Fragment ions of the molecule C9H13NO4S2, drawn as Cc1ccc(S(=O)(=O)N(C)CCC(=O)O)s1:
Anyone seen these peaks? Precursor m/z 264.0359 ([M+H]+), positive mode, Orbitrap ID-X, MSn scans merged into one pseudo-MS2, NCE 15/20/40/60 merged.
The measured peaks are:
m/z        intensity  annotation
--------------------------------
44.979     9
53.039     35
58.995     4
69.033     4          C4H5O+
85.011     19         C4H5S+
97.011     19         C5H5S+
113.006    37
160.973    100        C5H5O2S2+
204.015    42         C7H10NO2S2+
